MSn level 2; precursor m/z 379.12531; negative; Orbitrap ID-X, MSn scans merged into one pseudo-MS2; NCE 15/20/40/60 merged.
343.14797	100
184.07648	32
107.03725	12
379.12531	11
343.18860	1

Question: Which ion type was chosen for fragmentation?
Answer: [M+Cl]-
Question: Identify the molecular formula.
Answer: C19H24N2O2S
Question: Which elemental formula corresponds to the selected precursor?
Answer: C19H24ClN2O2S-
Question: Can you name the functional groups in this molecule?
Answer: aniline nitrogen, benzene ring
Question: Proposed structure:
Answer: CC(C)OCCCNC(=S)Nc1ccc(Oc2ccccc2)cc1
